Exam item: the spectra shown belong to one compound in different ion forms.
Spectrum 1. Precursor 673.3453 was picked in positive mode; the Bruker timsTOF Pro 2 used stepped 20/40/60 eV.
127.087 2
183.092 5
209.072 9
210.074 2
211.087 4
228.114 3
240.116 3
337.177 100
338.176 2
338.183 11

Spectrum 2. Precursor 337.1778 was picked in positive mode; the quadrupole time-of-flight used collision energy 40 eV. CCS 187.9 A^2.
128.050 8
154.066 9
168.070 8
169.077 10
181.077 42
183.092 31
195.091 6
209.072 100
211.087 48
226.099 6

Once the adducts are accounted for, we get 336.1690 from 673.3453 as [2M+H]+; 336.1705 from 337.1778 as [M+H]+.
Formula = C18H20N6O
Fragments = from the [M+H]+ precursor, 128.050 C9H6N+
Smiles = c1(C(=O)N2CCC(CN)C2)nnn(-c2cccc3ncccc23)c1C
Name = 1-{1-[5-methyl-1-(quinolin-5-yl)-1H-1,2,3-triazole-4-carbonyl]pyrrolidin-3-yl}methanamine
